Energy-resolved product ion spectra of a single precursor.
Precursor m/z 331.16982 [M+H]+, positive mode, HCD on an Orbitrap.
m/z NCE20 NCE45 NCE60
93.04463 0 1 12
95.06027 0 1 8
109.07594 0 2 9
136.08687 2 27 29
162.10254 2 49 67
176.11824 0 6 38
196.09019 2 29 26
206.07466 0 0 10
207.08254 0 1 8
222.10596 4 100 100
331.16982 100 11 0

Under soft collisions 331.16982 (C16H23N6S+) leads; under hard collisions 222.10596 (C11H16N3S+) leads.
1. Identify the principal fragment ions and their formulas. 222.10596 C11H16N3S+; 196.09019 C9H14N3S+; 176.11824 C10H14N3+; 162.10254 C9H12N3+; 136.08687 C7H10N3+; 93.04463 C5H5N2+
2. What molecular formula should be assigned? C16H22N6S
3. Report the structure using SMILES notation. CCc1cc(N2CCN(c3ccnc(C)n3)CC2)nc(SC)n1
4. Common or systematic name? 4-ethyl-6-[4-(2-methylpyrimidin-4-yl)piperazin-1-yl]-2-(methylsulfanyl)pyrimidine
